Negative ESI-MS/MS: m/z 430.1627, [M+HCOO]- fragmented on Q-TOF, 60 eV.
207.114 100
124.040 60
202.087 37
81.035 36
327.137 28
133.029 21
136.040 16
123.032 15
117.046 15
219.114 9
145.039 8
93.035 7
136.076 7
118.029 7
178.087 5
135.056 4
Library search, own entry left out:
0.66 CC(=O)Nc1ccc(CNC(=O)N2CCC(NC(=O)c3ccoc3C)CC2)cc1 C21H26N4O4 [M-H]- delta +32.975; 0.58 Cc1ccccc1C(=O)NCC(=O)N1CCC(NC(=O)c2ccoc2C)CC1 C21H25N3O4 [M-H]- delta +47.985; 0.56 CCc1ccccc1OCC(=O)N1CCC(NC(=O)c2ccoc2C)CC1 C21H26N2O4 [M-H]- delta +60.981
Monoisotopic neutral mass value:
385.1638
So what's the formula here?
C20H23N3O5
Determine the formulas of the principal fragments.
327.137 C18H19N2O4-, 219.114 C12H15N2O2-, 207.114 C11H15N2O2-, 202.087 C12H12NO2-, 136.040 C7H6NO2-, 133.029 C8H5O2-, 124.040 C6H6NO2-, 81.035 C5H5O-
Determine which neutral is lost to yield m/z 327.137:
C3H5NO3
Inferred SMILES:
Cc1occc1C(=O)NC1CCN(C(=O)c2ccccc2OCC(N)=O)CC1
Title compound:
N-{1-[2-(carbamoylmethoxy)benzoyl]piperidin-4-yl}-2-methylfuran-3-carboxamide
